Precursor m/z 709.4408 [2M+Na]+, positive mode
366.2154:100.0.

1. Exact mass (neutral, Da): 343.2260
2. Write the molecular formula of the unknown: C20H29N3O2
3. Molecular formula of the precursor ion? C40H58N6NaO4+
4. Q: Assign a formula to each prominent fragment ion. 366.2154 C20H29N3NaO2+
5. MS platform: Bruker timsTOF Pro 2
6. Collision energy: 20 eV
7. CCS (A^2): 272.1
